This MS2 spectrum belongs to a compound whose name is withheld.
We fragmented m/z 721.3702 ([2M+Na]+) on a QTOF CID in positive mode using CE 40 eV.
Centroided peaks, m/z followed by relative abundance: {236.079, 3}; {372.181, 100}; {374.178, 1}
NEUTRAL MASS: 349.1903
PRECURSOR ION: C40H46N10NaO2+
FRAGMENTS: 372.181 C20H23N5NaO+; 236.079 C12H11N3NaO+
FORMULA: C20H23N5O
RDBE: 12
GROUPS: urea; benzene ring; pyridine; pyrazole
SMILES: CC(c1cccnc1)N(C)C(=O)NCCc1ccn(-c2ccccc2)n1
